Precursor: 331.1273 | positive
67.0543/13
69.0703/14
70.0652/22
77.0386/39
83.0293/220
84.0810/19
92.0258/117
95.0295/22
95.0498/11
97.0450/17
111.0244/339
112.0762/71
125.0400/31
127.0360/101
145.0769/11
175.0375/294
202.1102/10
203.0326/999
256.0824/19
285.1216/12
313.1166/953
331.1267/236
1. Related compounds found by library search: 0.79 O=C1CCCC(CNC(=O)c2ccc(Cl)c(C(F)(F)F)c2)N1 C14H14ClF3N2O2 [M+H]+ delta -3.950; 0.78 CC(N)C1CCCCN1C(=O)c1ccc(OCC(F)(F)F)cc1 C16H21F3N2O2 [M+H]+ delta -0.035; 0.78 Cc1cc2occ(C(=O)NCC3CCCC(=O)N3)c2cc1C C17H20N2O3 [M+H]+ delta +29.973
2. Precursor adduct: [M+H]+
3. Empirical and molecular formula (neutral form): C15H17F3N2O3
4. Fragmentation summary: 313.1166 C15H16F3N2O2+; 203.0326 C9H6F3O2+; 175.0375 C8H6F3O+; 112.0762 C6H10NO+; 92.0258 C6H4O+
5. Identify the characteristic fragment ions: 77.0386 = phenyl
6. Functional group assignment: amide; lactam; benzene ring; trifluoromethyl
7. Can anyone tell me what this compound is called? N-{[(2R)-6-oxopiperidin-2-yl]methyl}-3-(2,2,2-trifluoroethoxy)benzamide
8. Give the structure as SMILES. O=C1CCCC(CNC(=O)c2cccc(OCC(F)(F)F)c2)N1
9. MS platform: Bruker timsTOF Pro 2
10. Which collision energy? stepped 20/40/60 eV
11. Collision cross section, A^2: 180.1
